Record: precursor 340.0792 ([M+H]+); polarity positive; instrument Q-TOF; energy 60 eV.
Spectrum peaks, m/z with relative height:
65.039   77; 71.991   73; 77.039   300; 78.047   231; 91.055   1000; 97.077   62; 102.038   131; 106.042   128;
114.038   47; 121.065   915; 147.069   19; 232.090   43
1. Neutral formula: C14H17N3O3S2
2. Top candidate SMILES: c1(S(=O)(=O)Cc2cccc(OC)c2)nnc(N2CCCC2)s1
